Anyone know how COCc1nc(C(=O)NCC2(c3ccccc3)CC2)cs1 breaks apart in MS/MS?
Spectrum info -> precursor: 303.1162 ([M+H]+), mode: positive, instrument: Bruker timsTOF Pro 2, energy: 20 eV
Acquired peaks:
mid [5 to 30%]:
103.055 [C8H7+], 174.035, 271.091 [C15H15N2OS+], 303.117 [C16H19N2O2S+]
high [over 30%]:
131.086 [C10H11+], 141.012 [C5H5N2OS+], 156.012 [C6H6NO2S+], 173.038
